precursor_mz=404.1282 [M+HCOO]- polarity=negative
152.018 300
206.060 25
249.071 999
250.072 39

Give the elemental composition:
C18H21N3O3S
Any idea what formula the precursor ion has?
C19H22N3O5S-
Formula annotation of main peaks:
249.071 C12H13N2O2S-; 152.018 C7H6NOS-
What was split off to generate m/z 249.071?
C7H9NO3
Degree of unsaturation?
10
Structure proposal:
Cc1noc(C)c1CSc1ccccc1C(=O)N1CCC(C(N)=O)C1
Molecule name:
1-(2-{[(3,5-dimethyl-1,2-oxazol-4-yl)methyl]sulfanyl}benzoyl)pyrrolidine-3-carboxamide
Which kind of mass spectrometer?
Bruker timsTOF Pro 2
CE:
40 eV
CCS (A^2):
194.0
